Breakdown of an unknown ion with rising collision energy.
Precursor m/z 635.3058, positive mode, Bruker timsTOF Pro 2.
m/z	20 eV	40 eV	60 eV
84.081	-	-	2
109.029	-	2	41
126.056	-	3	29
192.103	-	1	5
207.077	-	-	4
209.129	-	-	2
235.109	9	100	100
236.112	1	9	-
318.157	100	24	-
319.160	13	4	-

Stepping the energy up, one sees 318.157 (C15H20N5O3+) lose its lead to 235.109 (C12H15N2O3+).
What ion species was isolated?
[2M+H]+
MS2 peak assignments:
318.157 C15H20N5O3+, 235.109 C12H15N2O3+, 126.056 C6H8NO2+, 109.029 C6H5O2+
Molecular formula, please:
C15H19N5O3
Q: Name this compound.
4-(5-methylfuran-2-amido)-N-(1H-pyrazol-4-yl)piperidine-1-carboxamide
Annotation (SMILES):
Cc1ccc(C(=O)NC2CCN(C(=O)Nc3cn[nH]c3)CC2)o1
